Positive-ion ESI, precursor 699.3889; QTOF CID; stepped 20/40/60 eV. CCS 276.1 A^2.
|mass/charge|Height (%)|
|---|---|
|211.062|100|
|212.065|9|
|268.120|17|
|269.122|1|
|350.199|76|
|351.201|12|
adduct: [2M+H]+
neutral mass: 349.1903
formula: C20H23N5O
fragments: 350.199 C20H24N5O+, 268.120 C14H14N5O+, 211.062 C11H7N4O+
smiles: N#Cc1cnn(-c2ccc(C(=O)N(C3CCCCC3)C3CC3)cc2)c1N
